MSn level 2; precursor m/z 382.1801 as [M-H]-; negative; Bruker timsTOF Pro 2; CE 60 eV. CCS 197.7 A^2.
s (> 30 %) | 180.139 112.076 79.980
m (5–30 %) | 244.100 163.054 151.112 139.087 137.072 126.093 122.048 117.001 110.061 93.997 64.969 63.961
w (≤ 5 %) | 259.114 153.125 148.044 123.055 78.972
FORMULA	C18H29N3O4S
SMILES	CC(C)c1cc(CNS(=O)(=O)C2CCCN(C(=O)C3CCCC3)C2)on1
